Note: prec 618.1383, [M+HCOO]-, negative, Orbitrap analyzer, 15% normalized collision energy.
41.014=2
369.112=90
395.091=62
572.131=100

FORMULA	C25H22F3N7O4S
CLASS	Organonitrogen compounds / Amines
SMILES	CN(c1ccc(NC(=O)Nc2ccc(OC(F)(F)F)cc2)cc1)c1ccnc(Nc2cccc(S(N)(=O)=O)c2)n1
